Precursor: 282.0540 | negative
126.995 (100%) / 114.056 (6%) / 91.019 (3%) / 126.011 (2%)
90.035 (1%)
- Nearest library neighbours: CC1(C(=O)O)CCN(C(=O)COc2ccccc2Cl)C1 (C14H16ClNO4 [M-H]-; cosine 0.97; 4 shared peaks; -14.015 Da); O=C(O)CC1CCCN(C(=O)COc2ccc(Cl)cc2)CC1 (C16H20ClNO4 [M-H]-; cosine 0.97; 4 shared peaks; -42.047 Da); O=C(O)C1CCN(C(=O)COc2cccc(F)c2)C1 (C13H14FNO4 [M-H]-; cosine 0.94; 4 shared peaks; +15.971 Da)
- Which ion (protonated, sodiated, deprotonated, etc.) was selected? [M-H]-
- Possible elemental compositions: C13H14ClNO4 (+0.5 ppm), C11H10FN3O5 (+2.9 ppm), C19H9NO2 (-7.2 ppm); 37 CHNOPSFCl formulas within 10 ppm
- Determine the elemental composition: C13H14ClNO4
- Assign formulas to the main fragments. 126.995 C6H4ClO-; 114.056 C5H8NO2-; 91.019 C6H3O-
- Which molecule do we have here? 1-[2-(2-chlorophenoxy)acetyl]pyrrolidine-3-carboxylic acid
- Suggested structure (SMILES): O=C(O)C1CCN(C(=O)COc2ccccc2Cl)C1
- Which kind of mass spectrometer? Bruker timsTOF Pro 2
- Collision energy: 60 eV
- Collision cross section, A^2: 165.2
